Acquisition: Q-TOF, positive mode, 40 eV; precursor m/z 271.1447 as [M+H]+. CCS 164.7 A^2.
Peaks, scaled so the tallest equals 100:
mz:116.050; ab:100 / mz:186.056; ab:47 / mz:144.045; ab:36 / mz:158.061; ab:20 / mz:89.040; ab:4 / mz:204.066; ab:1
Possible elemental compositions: C11H21F3N2S (-1.2 ppm), C16H18N2O2 (+2.2 ppm), C15H23ClO2 (-4.6 ppm); 19 CHNOPSFCl formulas within 10 ppm. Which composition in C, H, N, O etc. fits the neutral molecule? C16H18N2O2. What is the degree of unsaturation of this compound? 9. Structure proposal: Cc1oc(-c2ccccc2)nc1C(=O)N1CCCCC1. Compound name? 1-(5-methyl-2-phenyl-1,3-oxazole-4-carbonyl)piperidine.
